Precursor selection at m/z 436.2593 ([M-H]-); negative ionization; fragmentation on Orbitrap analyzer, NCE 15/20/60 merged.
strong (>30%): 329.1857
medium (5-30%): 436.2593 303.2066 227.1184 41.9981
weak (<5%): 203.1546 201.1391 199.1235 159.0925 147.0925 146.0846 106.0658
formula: C26H35N3O3
smiles: Cc1ccc(NC(=O)Nc2cc(C3CC3C(=O)O)ccc2N(CC(C)C)CC(C)C)cc1
name: IDO-IN-4
